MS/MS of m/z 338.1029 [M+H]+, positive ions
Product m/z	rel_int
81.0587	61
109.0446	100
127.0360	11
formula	C17H17F2NO2S
fragments	127.0360 C7H5F2+, 109.0446 C7H6F+
smiles	C1(Cc2ccccc2)(NS(=O)(=O)Cc2c(F)cccc2F)CC1
instrument	Bruker timsTOF Pro 2
collision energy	60 eV
ccs	176.3
